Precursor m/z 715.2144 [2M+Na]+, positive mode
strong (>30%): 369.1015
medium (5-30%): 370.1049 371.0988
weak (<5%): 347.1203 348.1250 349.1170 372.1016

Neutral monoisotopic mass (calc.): 346.1118
Which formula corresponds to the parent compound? C15H23ClN2O3S
Which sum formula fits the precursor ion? C30H46Cl2N4NaO6S2+
Instrument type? Bruker timsTOF Pro 2
CE: 40 eV
Collision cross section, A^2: 254.0
